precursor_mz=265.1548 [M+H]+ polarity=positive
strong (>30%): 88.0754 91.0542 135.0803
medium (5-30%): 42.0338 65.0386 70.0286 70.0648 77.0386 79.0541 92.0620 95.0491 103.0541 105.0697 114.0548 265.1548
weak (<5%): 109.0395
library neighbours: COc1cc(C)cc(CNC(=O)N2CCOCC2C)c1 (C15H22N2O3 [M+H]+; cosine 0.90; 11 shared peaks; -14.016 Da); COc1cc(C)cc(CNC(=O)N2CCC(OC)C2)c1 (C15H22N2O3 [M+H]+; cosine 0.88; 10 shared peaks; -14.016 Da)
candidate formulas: C14H20N2O3 (+0.5 ppm), C7H20N8OS (-2.1 ppm), C8H21N6O2P (+4.4 ppm); 6 CHNOPSFCl formulas within 5 ppm
formula: C14H20N2O3
fragments: 135.0803 C9H11O+; 114.0548 C5H8NO2+; 105.0697 C8H9+; 103.0541 C8H7+; 91.0542 C7H7+; 88.0754 C4H10NO+; 79.0541 C6H7+; 70.0286 C3H4NO+
smiles: c1c(C)cc(OC)cc1CNC(=O)N1CCOCC1
instrument: Orbitrap ID-X, MSn scans merged into one pseudo-MS2
collision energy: NCE 20/30/40/60 merged
